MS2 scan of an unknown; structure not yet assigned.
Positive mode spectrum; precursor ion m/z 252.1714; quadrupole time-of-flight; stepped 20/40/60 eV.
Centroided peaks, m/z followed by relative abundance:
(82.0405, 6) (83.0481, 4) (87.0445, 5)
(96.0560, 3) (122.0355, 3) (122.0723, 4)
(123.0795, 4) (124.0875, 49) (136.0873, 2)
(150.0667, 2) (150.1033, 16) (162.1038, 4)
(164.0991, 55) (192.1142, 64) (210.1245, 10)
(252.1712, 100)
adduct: [M+H]+
formula: C13H21N3O2
smiles: CC(C)OC1(c2nnc3n2CCCC3)CCOC1
